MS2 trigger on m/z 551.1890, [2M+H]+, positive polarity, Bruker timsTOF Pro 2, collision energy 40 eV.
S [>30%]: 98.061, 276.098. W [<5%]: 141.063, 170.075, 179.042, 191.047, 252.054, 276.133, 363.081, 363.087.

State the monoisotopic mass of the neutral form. 275.0906
Predicted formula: C13H13N3O4
Candidate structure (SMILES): C1(=O)CC(NC(=O)c2cc(-c3ccco3)on2)CN1C
Compound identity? 5-(furan-2-yl)-N-(1-methyl-5-oxopyrrolidin-3-yl)-1,2-oxazole-3-carboxamide
